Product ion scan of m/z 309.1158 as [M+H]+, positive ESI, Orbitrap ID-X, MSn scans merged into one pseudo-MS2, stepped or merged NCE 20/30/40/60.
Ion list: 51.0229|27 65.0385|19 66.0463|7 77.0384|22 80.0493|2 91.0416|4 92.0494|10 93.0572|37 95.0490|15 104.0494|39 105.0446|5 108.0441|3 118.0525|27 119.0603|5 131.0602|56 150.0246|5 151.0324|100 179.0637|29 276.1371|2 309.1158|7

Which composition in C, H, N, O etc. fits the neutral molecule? C17H16N4S. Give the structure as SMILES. CCn1c(SCc2nc3ccccc3[nH]2)nc2ccccc21.
